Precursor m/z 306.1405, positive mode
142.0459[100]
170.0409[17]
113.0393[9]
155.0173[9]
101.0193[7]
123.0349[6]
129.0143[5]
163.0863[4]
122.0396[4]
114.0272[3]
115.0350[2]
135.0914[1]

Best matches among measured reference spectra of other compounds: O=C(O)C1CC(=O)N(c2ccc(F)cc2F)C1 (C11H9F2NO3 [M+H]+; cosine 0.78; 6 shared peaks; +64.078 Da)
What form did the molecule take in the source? [M+H]+
Exact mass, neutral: 305.1340
What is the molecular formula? C16H17F2N3O
Major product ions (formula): 170.0409 C8H6F2NO+; 163.0863 C9H11N2O+; 155.0173 C7H3F2NO+; 142.0459 C7H6F2N+; 122.0396 C7H5FN+
Predicted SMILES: CN(C(=O)c1c2c(nn1C)CCCC2)c1cc(F)ccc1F
Instrument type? Orbitrap ID-X
CE: NCE 60
